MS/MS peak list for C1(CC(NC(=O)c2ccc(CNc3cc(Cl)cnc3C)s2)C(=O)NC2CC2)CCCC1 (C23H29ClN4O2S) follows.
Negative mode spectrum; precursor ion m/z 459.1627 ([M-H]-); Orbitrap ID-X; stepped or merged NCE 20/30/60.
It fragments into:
41.998 [15]; 82.995 [2]; 108.081 [3]; 134.028 [2]; 138.042 [15]; 141.021 [28]; 193.134 [2]; 221.129 [100]; 237.025 [8]; 305.132 [7]; 459.163 [8]
